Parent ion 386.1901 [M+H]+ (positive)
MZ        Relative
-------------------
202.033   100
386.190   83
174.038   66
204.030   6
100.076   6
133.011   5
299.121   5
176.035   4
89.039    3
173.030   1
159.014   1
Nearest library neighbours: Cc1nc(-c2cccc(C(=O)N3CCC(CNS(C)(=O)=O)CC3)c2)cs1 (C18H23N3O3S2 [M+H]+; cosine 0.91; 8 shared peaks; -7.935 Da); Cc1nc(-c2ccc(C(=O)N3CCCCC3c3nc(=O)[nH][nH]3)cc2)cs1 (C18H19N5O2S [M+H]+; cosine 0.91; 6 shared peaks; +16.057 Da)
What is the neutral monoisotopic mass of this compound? 385.1824
Assigned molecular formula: C21H27N3O2S
Can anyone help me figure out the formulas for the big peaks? 299.121 C17H19N2OS+, 202.033 C11H8NOS+, 174.038 C10H8NS+, 100.076 C5H10NO+, 89.039 C7H5+
What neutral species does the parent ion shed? C4H9NO (morpholine) to 299.121
Can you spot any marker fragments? 100.076 = methylene-morpholinium
Report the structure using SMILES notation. c1ccc(C(=O)N2CCCC(CN3CCOCC3)C2)cc1-c1csc(C)n1
Which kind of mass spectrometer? Bruker timsTOF Pro 2
Collision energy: stepped 20/40/60 eV
CCS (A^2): 195.4
